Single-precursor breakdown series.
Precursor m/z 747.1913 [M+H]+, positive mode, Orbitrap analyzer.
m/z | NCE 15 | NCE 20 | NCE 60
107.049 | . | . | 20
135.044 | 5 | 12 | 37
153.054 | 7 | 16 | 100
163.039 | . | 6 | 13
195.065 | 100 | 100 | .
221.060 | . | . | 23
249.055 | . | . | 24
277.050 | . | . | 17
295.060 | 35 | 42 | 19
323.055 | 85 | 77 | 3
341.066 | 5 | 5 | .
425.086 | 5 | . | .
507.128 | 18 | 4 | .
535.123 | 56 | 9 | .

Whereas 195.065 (C10H11O4+) is the most intense fragment under gentle conditions, 153.054 (C8H9O3+) prevails under harsh ones.
1. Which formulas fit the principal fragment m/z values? 535.123 C28H23O11+, 507.128 C27H23O10+, 323.055 C18H11O6+, 295.060 C17H11O5+, 277.050 C17H9O4+, 249.055 C16H9O3+, 221.060 C15H9O2+, 195.065 C10H11O4+
2. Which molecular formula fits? C38H34O16
3. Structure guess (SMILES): c1cc(O)c(O)cc1CC(OC(=O)C=Cc1ccc(O)c2c1C(C(=O)OC(Cc1ccc(O)c(O)c1)C(=O)OC)C(c1ccc(O)c(O)c1)O2)C(=O)OC
4. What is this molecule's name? Dimethyl lithospermate B
5. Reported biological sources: Salvia przewalskii, Cynoglossum stylosum
